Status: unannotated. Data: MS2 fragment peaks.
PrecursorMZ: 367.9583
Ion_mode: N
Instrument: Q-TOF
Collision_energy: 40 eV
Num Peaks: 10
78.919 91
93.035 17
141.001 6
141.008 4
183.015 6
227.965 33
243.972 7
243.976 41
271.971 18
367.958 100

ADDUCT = [M-H]-
NEUTRAL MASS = 368.9670
FRAGMENTS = 227.965 C8H7BrNO2-; 183.015 C11H5NS-; 141.001 C6H5O2S-; 78.919 Br-
FORMULA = C14H12BrNO4S
SMILES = COC(=O)c1cc(Br)ccc1NS(=O)(=O)c1ccccc1
